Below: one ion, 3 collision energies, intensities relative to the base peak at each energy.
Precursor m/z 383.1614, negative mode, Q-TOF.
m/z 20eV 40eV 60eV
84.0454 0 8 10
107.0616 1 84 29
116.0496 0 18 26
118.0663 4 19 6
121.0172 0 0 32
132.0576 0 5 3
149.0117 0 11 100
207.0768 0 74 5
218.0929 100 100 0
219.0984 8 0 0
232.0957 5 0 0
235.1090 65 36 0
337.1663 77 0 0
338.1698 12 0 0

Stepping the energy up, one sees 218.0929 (C13H14O3-) lose its lead to 149.0117 (C7H3NO3-).
Fragmented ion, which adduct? [M-H]-
Assign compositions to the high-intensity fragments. 235.1090 C12H15N2O3-, 218.0929 C13H14O3-, 207.0768 C10H11N2O3-, 149.0117 C7H3NO3-, 121.0172 C6H3NO2-, 118.0663 C8H8N-, 116.0496 C8H6N-, 84.0454 C4H6NO-
What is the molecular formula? C21H24N2O5
Enter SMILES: CCN(CC(=O)Nc1ccc2c(c1)OCCO2)C(=O)Cc1ccc(OC)cc1
